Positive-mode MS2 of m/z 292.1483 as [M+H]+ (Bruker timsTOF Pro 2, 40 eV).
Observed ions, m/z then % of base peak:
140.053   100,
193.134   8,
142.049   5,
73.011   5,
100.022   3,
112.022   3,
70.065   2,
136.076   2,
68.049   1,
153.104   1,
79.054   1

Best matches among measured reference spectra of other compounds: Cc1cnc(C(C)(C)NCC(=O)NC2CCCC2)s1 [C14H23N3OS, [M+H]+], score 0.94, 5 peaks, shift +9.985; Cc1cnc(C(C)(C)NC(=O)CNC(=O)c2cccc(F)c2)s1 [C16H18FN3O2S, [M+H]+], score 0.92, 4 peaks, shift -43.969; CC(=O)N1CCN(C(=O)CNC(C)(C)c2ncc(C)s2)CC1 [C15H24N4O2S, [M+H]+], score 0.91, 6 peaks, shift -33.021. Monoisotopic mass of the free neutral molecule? 291.1405. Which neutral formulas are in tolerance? C15H21N3OS (+1.7 ppm), C14H23ClFNO2 (+3.1 ppm), C13H26NO2PS (-4.0 ppm); 22 CHNOPSFCl formulas within 10 ppm. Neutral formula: C15H21N3OS. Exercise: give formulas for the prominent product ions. 193.134 C11H17N2O+; 140.053 C7H10NS+; 100.022 C4H6NS+. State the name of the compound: [2-(4-methyl-1,3-thiazol-2-yl)propan-2-yl][(4,5,6,7-tetrahydro-1,2-benzoxazol-3-yl)methyl]amine. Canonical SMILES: CC(C)(NCc1noc2c1CCCC2)c1nc(C)cs1.
